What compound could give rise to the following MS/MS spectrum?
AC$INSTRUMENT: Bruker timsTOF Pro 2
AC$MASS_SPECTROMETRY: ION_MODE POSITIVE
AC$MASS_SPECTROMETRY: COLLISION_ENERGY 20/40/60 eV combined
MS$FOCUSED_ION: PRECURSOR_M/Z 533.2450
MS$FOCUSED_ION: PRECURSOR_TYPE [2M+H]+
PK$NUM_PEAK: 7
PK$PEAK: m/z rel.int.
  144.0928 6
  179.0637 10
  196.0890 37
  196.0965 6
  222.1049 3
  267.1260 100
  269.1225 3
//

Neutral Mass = 266.1186
Formula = C14H19ClN2O
Rdbe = 6
Groups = amide, primary amine, benzene ring, pyrrolidine, aryl chloride
Smiles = CC(N)C(=O)N1CCCC1Cc1ccccc1Cl
